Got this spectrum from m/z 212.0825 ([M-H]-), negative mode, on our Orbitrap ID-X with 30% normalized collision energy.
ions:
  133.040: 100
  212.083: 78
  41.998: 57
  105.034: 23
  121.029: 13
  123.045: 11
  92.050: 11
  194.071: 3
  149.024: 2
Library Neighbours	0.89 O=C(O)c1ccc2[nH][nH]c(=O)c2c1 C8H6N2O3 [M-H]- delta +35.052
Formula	C12H11N3O
Fragments	133.040 C7H5N2O-, 92.050 C6H6N-, 41.998 CNO-
Class	Organoheterocyclic compounds > Pyridines and derivatives > Pyridinecarboxylic acids and derivatives
Smiles	c1cccc(NNC(=O)c2ccncc2)c1
